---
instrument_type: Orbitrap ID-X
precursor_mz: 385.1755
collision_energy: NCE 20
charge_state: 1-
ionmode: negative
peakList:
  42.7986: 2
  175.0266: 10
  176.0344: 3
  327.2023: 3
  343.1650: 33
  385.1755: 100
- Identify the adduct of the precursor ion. [M-H]-
- Which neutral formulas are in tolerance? C15H35N2O3PS2 (+0.3 ppm), C14H23FN8O4 (+0.4 ppm), C21H26N2O5 (-3.6 ppm); 44 CHNOPSFCl formulas within 5 ppm
- MolecularFormula: C21H26N2O5
- Molecular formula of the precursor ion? C21H25N2O5-
- Major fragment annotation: 343.1650 C19H23N2O4-, 175.0266 C9H5NO3-
- Which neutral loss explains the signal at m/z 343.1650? C2H2O
- Based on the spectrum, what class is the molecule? Benzoxazines / Benzoxazinones
- Compound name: Olodaterol
- Top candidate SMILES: COc1ccc(CC(C)(C)NCC(O)c2cc(O)cc3c2OCC(=O)N3)cc1
